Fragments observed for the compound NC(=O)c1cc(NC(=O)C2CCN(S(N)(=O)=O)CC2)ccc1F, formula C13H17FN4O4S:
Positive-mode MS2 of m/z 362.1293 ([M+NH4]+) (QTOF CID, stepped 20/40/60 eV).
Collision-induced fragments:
mass_to_charge = np.array([82.066,84.082,163.053,163.058,191.048,246.036,328.078])
RelativeIntensity = np.array([22,24,29,11,30,21,100])
CCS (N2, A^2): 174.3
